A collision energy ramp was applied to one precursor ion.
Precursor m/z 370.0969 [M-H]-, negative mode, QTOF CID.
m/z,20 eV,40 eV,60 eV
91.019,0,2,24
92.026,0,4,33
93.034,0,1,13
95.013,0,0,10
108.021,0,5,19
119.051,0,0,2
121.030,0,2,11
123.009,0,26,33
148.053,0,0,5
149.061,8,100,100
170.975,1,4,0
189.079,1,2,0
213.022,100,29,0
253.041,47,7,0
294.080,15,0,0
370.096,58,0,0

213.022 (C9H9O4S-) is most intense at low collision energy but is overtaken by 149.061 (C9H9O2-) at high collision energy.
Which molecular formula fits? C16H21NO7S
Structure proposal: COCC1(C(=O)O)CCCN1S(=O)(=O)c1cccc2c1OCCCO2
State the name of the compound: 1-(3,4-dihydro-2H-1,5-benzodioxepine-6-sulfonyl)-2-(methoxymethyl)pyrrolidine-2-carboxylic acid
